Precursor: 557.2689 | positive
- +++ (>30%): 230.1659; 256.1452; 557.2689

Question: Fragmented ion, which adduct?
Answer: [M+H]+
Question: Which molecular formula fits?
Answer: C31H33FN6O3
Question: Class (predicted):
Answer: Pyrazoles
Question: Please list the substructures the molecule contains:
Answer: alcohol; urea; benzene ring; pyrazole; aryl fluoride
Question: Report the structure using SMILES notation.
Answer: Cc1ccc(-n2nc(C(C)(C)C)cc2NC(=O)NCc2cc(F)ccc2Oc2ccc3c(cnn3CCO)c2)cc1
Question: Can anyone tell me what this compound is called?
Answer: Pexmetinib
Question: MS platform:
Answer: Orbitrap ID-X
Question: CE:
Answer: 20% (normalized)
